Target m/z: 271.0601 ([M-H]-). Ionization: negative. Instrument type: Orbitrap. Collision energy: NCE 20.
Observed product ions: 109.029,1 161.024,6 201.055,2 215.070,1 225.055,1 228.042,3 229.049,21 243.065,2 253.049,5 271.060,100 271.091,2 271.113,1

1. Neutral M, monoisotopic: 272.0685
2. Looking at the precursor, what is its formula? C15H11O5-
3. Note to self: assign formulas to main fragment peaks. 253.049 C15H9O4-, 229.049 C13H9O4-, 161.024 C9H5O3-
4. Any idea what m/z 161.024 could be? C9H5O3-
5. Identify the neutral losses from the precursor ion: H2O (water) to 253.049
6. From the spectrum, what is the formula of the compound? C15H12O5
7. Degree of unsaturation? 10
8. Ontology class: Organic oxygen compounds > Organooxygen compounds
9. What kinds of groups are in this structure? ketone, phenol, benzene ring
10. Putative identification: Protosappanin A
11. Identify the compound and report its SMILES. O=C1COc2cc(O)ccc2-c2cc(O)c(O)cc2C1
12. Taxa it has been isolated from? Biancaea sappan, Biancaea decapetala
